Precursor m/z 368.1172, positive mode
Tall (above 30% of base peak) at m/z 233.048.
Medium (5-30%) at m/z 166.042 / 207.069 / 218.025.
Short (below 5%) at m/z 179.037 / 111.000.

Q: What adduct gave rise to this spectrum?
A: [M+H]+
Q: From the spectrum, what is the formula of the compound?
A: C20H18ClN3O2
Q: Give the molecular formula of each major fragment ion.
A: 233.048 C12H10ClN2O+, 207.069 C11H12ClN2+
Q: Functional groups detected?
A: amide; benzene ring; pyrazole; aryl chloride
Q: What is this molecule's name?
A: 1-(3-chlorophenyl)-N-(1,3-dihydro-2-benzofuran-5-yl)-5-ethyl-1H-pyrazole-4-carboxamide
Q: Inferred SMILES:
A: CCc1c(C(=O)Nc2ccc3c(c2)COC3)cnn1-c1cccc(Cl)c1
Q: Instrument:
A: Bruker timsTOF Pro 2
Q: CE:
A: 40 eV
Q: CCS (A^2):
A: 196.5
